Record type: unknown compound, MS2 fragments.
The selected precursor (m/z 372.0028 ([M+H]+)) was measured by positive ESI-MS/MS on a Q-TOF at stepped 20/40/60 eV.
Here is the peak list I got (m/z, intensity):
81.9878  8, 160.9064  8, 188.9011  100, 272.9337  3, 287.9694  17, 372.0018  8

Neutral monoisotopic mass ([M+H]+): 372.0028 - 1.0073 = 370.9955 Da
Allowing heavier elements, C13H14BrN3O3S fits at +4.3 ppm (RDBE 8).
What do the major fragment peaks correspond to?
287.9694 C10H11BrNO2S+, loss of C3H4N2O
188.9011 C5H2BrOS+, loss of C8H13N3O2
160.9064 C4H2BrS+, loss of C9H13N3O3
81.9878 C4H2S+, loss of C9H13BrN3O3
Substructures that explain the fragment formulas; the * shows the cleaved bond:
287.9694 *C1CC(OC)CN1C(=O)c1csc(Br)c1
188.9011 *C(=O)c1csc(Br)c1
160.9064 *c1csc(Br)c1
81.9878 *c1csc(*)c1
Verdict: 2-[(2R,4S)-1-(5-bromothiophene-3-carbonyl)-4-methoxypyrrolidin-2-yl]-5-methyl-1,3,4-oxadiazole, formula C13H14BrN3O3S, SMILES c1(C)nnc(C2CC(OC)CN2C(=O)c2csc(Br)c2)o1.
